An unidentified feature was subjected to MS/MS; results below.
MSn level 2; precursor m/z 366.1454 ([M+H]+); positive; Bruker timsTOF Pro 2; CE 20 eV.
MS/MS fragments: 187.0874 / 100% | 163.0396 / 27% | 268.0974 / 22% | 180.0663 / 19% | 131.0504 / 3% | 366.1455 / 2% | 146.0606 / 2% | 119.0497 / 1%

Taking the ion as [M+H]+, the neutral mass is 366.1454 - 1.0073 = 365.1381 Da.
Accurate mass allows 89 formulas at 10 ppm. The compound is C20H19N3O4 (+1.6 ppm, 13 rings plus double bonds).
Diagnostic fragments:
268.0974 C16H14NO3+, loss of C4H6N2O
187.0874 C11H11N2O+, loss of C9H9NO3
180.0663 C9H10NO3+, loss of C11H10N2O
163.0396 C9H7O3+, loss of C11H13N3O
Structure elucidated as c1ccc(C(Cc2nc(C)no2)NC(=O)c2cccc(C(=O)OC)c2)cc1; its formula is C20H19N3O4.
Stereoisomers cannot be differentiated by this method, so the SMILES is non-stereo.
